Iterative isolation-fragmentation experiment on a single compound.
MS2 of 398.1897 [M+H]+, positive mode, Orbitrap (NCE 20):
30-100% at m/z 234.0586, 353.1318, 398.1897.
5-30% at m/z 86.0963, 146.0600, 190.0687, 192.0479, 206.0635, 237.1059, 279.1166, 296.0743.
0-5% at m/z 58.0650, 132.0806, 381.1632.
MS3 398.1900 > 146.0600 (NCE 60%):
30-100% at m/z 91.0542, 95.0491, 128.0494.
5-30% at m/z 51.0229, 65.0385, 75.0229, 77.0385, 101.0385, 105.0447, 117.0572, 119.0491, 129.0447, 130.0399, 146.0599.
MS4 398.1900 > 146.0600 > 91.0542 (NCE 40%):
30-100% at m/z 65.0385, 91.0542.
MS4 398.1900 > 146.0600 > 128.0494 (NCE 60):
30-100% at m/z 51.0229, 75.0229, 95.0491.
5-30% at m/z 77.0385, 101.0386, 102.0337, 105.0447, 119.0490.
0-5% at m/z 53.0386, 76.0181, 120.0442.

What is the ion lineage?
C22H28N3O2S+ -(C13H20N2OS)-> C9H8NO+ -(C2HNO)-> C7H7+
C22H28N3O2S+ -(C13H20N2OS)-> C9H8NO+ -(H2O)-> C9H6N+
FORMULA: C22H27N3O2S
SMILES: CC(CNC(=O)c1ccccc1SCC(=O)N1CCc2ccccc21)NCC
